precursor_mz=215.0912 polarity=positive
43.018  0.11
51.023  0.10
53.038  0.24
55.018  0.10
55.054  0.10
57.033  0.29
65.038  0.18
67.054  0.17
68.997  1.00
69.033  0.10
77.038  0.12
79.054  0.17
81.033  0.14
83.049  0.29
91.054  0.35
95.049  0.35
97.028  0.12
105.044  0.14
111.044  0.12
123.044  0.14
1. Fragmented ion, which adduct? [M+H]+
2. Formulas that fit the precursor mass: C8H16F2O2S (+0.1 ppm), C10H14O5 (-0.9 ppm), C6H10F4N4 (-1.1 ppm), C11H18S2 (-5.0 ppm); 5 CHNOPSFCl formulas within 5 ppm
3. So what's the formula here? C10H14O5
4. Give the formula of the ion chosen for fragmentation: C10H15O5+
5. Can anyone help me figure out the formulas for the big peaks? 123.044 C7H7O2+; 111.044 C6H7O2+; 97.028 C5H5O2+; 95.049 C6H7O+; 83.049 C5H7O+; 81.033 C5H5O+; 57.033 C3H5O+; 43.018 C2H3O+
6. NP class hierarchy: Polyketides; Cyclic polyketides; 2-pyrone derivatives
7. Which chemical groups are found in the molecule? alcohol, methoxy
8. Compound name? (-)-annularin C
9. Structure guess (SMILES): CCC(O)c1oc(=O)cc(OC)c1CO
10. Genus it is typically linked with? Annulusmagnus
11. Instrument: Orbitrap ID-X
12. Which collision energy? NCE 60
